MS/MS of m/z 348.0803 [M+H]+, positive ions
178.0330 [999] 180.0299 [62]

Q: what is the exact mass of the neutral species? 347.0728. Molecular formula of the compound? C19H13N3O2S. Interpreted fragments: 178.0330 C9H8NOS+. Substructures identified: nitrile; benzene ring; pyridine; thiophene. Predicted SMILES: Cc1oc(-c2cccs2)nc1Cn1cc(C#N)c(=O)c2ccccc21. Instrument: Bruker timsTOF Pro 2. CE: 20 eV. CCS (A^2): 182.2.
